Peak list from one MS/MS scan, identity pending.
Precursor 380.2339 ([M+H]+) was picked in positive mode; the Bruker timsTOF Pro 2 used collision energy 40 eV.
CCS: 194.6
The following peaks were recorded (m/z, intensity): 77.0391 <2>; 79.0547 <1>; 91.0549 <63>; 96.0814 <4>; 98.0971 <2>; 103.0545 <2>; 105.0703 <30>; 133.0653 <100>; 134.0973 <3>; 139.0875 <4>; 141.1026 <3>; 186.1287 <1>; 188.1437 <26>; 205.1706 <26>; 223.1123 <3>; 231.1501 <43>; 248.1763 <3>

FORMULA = C23H29N3O2
SMILES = O=C(NCC1CCCN(Cc2ccccc2)C1)NC1CCOc2ccccc21
NAME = 3-[(1-benzylpiperidin-3-yl)methyl]-1-(3,4-dihydro-2H-1-benzopyran-4-yl)urea
